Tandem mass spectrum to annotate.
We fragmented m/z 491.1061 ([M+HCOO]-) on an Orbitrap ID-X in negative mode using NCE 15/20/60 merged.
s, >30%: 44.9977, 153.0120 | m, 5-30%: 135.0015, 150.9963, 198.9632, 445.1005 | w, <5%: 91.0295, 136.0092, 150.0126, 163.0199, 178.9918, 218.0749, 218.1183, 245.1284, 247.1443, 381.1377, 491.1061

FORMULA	C20H22N4O4S2
GROUPS	amide, methoxy, sulfonamide, benzene ring, piperidine
NAME	1-(2,1,3-benzothiadiazol-4-ylsulfonyl)-N-(3-methoxybenzyl)-3-piperidinecarboxamide
SMILES	COc1cccc(CNC(=O)C2CCCN(S(=O)(=O)c3cccc4nsnc34)C2)c1
